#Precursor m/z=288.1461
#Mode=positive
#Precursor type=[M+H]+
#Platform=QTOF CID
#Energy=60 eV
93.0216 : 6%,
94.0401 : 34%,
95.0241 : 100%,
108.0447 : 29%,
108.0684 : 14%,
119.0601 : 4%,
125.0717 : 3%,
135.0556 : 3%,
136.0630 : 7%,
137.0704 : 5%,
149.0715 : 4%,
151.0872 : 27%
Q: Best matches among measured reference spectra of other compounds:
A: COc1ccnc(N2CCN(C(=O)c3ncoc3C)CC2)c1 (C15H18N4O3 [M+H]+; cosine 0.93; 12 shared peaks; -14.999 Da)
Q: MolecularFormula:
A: C14H17N5O2
Q: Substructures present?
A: amide; methoxy; pyridine; piperazine; pyrazole
Q: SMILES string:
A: COc1ccnc(N2CCN(C(=O)c3cc[nH]n3)CC2)c1
